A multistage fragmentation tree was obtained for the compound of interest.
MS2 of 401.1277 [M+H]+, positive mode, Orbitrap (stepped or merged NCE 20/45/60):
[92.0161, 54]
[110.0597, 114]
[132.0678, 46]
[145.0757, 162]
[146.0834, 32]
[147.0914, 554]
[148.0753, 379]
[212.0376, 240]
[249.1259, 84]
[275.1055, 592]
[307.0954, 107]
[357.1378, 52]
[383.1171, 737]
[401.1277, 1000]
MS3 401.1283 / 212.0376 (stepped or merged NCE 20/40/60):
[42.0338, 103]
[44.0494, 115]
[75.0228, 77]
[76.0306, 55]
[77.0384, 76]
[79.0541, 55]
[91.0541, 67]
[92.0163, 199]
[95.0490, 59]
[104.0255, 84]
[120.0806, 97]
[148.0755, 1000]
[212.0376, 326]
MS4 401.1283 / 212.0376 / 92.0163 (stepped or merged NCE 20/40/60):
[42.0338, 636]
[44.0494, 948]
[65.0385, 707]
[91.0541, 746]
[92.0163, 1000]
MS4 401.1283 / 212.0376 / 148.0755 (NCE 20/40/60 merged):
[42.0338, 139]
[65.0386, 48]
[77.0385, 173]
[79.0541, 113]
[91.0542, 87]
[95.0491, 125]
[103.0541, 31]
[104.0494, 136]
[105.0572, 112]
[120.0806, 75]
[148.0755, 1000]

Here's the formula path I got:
C19H21N4O4S+, minus C10H11N3O gives C9H10NO3S+, minus C7H4O2 gives C2H6NOS+
Empirical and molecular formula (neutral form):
C19H20N4O4S
Elucidated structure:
Cc1ccc2nc(C)c(NC(=O)c3ccc(S(=O)(=O)N(C)C)cc3)c(=O)n2c1
